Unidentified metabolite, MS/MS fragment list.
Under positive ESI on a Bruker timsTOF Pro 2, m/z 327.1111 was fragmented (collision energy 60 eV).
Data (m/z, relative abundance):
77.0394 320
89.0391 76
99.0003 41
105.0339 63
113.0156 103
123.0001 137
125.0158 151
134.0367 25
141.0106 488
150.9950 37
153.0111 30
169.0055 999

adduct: [M+H]+
formula: C15H19ClN2O4
groups: carboxylic acid; amide; tertiary amine; benzene ring; morpholine; aryl chloride
name: 4-chloro-3-{[2-(acetamidomethyl)morpholin-4-yl]methyl}benzoic acid
smiles: CC(=O)NCC1CN(Cc2cc(C(=O)O)ccc2Cl)CCO1
